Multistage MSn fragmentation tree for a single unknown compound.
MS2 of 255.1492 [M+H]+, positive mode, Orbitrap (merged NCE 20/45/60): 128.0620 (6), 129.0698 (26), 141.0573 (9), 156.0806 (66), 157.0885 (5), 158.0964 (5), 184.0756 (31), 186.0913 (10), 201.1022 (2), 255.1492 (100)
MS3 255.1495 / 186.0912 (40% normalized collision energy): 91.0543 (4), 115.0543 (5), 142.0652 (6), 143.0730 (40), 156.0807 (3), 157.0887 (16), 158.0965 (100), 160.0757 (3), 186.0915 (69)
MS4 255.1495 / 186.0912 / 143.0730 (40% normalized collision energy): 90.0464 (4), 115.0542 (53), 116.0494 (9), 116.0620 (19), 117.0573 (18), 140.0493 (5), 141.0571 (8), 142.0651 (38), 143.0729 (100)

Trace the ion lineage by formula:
C16H19N2O+, minus C4H7N gives C12H12NO+, minus C2H3O gives C10H9N+
1. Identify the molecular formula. C16H18N2O
2. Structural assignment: Cc1ccc2nc(C)c(C(=O)NCC3CC3)cc2c1
